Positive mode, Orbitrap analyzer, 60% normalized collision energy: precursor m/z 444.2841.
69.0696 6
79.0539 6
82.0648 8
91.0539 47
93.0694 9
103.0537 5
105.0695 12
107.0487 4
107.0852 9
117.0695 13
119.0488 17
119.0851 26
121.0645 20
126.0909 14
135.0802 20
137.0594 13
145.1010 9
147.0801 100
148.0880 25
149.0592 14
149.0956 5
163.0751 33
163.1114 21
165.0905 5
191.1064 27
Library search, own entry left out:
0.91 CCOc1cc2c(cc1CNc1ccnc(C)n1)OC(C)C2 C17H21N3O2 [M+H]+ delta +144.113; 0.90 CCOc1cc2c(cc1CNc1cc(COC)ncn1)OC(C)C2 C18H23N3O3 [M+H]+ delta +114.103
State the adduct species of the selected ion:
[M+H]+
Monoisotopic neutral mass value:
443.2784
Which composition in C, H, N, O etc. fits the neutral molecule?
C25H37N3O4
Annotate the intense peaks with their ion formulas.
191.1064 C12H15O2+; 163.0751 C10H11O2+; 147.0801 C10H11O+; 119.0851 C9H11+; 91.0539 C7H7+
Please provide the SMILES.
CCOc1cc2c(cc1CNC(=O)N1CCC(CC(=O)NC3CCCC3)CC1)OC(C)C2
